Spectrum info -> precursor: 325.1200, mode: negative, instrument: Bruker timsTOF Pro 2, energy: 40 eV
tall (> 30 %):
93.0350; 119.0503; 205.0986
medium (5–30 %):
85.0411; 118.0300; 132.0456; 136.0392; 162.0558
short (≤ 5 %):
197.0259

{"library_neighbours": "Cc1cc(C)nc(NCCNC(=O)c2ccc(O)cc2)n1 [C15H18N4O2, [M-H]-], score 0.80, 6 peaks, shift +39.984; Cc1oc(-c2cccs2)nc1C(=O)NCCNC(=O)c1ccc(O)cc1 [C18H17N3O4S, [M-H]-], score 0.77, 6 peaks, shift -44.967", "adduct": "[M-H]-", "formula": "C18H18N2O4", "fragments": "205.0986 C11H13N2O2-; 162.0558 C9H8NO2-; 136.0392 C7H6NO2-; 132.0456 C8H6NO-; 119.0503 C8H7O-; 118.0300 C7H4NO-; 93.0350 C6H5O-; 85.0411 C3H5N2O-", "smiles": "O=C(NCCNC(=O)c1ccc2c(c1)COC2)c1ccc(O)cc1"}
